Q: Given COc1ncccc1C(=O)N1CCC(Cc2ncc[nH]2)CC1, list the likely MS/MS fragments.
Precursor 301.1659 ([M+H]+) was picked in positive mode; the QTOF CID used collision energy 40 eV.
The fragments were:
78.035   10 [C5H4N+]
80.050   6 [C5H6N+]
106.029   3 [C6H4NO+]
108.045   4 [C6H6NO+]
122.024   4 [C6H4NO2+]
136.040   100 [C7H6NO2+]
163.124   13 [C10H15N2+]
180.151   8
CCS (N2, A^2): 167.2
